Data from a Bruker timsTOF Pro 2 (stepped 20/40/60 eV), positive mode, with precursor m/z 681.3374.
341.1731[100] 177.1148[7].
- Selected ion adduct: [2M+H]+
- Exact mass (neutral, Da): 340.1648
- Molecular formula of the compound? C17H20N6O2
- Peak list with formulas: 341.1731 C17H21N6O2+; 177.1148 C9H13N4+
- Functional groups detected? amide; tertiary amine; nitrile; furan
- Any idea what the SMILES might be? Cc1oc(NC(=O)CN2CCn3c(nnc3C3CC3)C2)c(C#N)c1C
